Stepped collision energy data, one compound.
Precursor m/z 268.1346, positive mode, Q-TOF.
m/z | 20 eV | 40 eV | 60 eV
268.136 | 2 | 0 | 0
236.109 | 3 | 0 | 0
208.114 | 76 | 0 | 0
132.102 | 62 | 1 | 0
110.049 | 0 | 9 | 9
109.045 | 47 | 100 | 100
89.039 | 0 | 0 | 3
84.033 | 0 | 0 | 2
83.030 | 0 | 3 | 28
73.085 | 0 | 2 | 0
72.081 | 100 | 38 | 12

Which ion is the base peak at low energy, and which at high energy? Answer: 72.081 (C4H10N+) and 109.045 (C7H6F+), respectively.
Determine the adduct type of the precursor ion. [M+H]+. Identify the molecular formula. C14H18FNO3. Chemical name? methyl 2-[2-(4-fluorophenyl)acetamido]-3-methylbutanoate. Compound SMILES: COC(=O)C(NC(=O)Cc1ccc(F)cc1)C(C)C.
